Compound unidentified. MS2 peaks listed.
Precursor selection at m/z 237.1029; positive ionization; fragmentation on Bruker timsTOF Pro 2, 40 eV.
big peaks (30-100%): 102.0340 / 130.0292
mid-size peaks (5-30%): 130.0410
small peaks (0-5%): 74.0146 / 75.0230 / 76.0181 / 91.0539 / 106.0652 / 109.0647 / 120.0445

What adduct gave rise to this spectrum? [M+H]+. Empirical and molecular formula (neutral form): C15H12N2O. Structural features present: amide; nitrile; benzene ring. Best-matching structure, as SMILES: Cc1ccc(NC(=O)c2cccc(C#N)c2)cc1.
